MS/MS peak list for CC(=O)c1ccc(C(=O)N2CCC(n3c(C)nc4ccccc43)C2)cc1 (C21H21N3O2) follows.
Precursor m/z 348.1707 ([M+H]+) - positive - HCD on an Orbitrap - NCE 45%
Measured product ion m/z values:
96.044;0.02(C5H6NO+) 133.076;0.24(C8H9N2+) 147.044;1.00(C9H7O2+) 216.102;0.25(C13H14NO2+) 348.171;0.03(C21H22N3O2+)
